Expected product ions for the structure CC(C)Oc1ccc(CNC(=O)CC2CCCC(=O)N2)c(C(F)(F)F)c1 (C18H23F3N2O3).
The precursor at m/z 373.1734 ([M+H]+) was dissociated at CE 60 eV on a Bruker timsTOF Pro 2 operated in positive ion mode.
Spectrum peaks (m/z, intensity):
# major [> 30 %]
175.037
# moderate [5–30 %]
127.036, 125.040
# minor [≤ 5 %]
98.061
